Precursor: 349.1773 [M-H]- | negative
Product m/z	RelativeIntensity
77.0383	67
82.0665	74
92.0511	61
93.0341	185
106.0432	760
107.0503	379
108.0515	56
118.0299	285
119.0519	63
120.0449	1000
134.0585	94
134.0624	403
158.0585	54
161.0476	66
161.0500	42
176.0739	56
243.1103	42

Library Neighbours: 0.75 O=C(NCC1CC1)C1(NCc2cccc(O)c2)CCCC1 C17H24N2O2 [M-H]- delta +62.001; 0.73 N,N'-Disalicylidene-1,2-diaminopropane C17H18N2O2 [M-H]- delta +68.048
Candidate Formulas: C18H26N2O5 (+1.2 ppm), C11H23FN8O4 (+5.6 ppm), C16H23FN6O2 (-5.9 ppm), C18H35ClS2 (-6.6 ppm), C15H27F5O3 (-9.9 ppm); 44 CHNOPSFCl formulas within 10 ppm
Formula: C18H26N2O5
Rdbe: 7
Smiles: COCC1(C(=O)O)CCCN1CC(=O)N(C)Cc1ccccc1OC
Instrument: Bruker timsTOF Pro 2
Collision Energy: 60 eV
Ccs: 181.2
